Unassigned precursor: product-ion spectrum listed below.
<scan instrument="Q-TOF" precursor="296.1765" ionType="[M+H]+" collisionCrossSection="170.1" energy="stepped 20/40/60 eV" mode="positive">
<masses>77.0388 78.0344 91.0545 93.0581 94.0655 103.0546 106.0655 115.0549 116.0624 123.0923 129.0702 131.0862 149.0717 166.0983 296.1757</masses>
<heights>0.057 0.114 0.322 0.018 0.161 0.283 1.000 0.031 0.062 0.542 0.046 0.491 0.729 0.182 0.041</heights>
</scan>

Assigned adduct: [M+H]+. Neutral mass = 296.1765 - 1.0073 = 295.1692 Da.
The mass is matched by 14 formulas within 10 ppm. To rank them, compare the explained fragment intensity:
C15H22FN3O2 -1.3 ppm, 100%
C18H21N3O +2.6 ppm, 100%
C15H25N3OS -8.8 ppm, 100%
C11H18FN9 +7.8 ppm, 77%
C16H26NO2P -3.0 ppm, 64%
Result: C18H21N3O (+2.6 ppm, RDBE 10). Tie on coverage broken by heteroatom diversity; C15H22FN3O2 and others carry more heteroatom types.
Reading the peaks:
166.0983 C8H12N3O+, loss of C10H10
149.0717 C8H9N2O+, loss of C10H13N
131.0862 C10H11+, loss of C8H11N3O
123.0923 C7H11N2+, loss of C11H11NO
106.0655 C7H8N+, loss of C11H14N2O
103.0546 C8H7+, loss of C10H15N3O
94.0655 C6H8N+, loss of C12H14N2O
91.0545 C7H7+, loss of C11H15N3O
78.0344 C5H4N+, loss of C13H18N2O
Pieces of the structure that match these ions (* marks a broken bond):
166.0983 *NC(=O)NCCc1ccccn1
149.0717 *C(=O)NCCc1ccccn1
131.0862 *C1(c2ccccc2)CCC1
123.0923 *NCCc1ccccn1
Hence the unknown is C(=O)(NCCc1ccccn1)NC1(c2ccccc2)CCC1, corresponding to C18H21N3O.
